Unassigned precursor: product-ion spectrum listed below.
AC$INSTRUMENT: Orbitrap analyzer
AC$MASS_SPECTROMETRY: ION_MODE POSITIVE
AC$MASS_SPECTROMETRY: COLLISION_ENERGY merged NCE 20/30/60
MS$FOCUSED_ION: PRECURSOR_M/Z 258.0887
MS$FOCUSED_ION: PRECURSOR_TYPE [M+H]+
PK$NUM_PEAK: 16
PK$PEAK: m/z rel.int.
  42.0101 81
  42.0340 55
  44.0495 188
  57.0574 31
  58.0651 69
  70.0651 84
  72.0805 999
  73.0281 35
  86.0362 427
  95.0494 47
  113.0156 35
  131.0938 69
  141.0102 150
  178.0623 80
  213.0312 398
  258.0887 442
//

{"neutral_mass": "257.0819", "precursor_ion": "C12H17ClNO3+", "fragments": "213.0312 C10H10ClO3+; 141.0102 C7H6ClO+; 86.0362 C4H6O2+; 72.0805 C4H10N+; 44.0495 C2H6N+", "neutral_losses": "C2H7N (dimethylamine or ethylamine) to 213.0312", "diagnostic_ions": "58.0651 = dimethyliminium", "formula": "C12H16ClNO3", "rdbe": "5", "class": "Benzenoids > Benzene and substituted derivatives > Phenoxyacetic acid derivatives", "groups": "ester; tertiary amine; benzene ring; aryl chloride", "name": "meclofenoxate", "smiles": "CN(C)CCOC(=O)COc1ccc(Cl)cc1"}
